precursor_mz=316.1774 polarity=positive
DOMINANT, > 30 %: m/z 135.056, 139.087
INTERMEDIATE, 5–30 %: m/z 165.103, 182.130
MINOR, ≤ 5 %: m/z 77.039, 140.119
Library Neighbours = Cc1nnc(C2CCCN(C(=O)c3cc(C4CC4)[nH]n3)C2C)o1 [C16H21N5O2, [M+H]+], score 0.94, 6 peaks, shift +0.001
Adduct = [M+H]+
Neutral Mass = 315.1695
Candidate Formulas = C8H23ClFN9O (+1.0 ppm), C16H21N5O2 (+1.9 ppm), C12H26FNO7 (+2.5 ppm); 24 CHNOPSFCl formulas within 10 ppm
Formula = C16H21N5O2
Precursor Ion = C16H22N5O2+
Fragments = 182.130 C9H16N3O+; 165.103 C9H13N2O+; 140.119 C7H14N3+; 139.087 C7H11N2O+; 135.056 C7H7N2O+
Rdbe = 9
Smiles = Cc1nnc(C2CCCN(C(=O)c3n[nH]c4c3CCC4)C2C)o1
Instrument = Bruker timsTOF Pro 2
Collision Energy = 40 eV
Ccs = 174.3
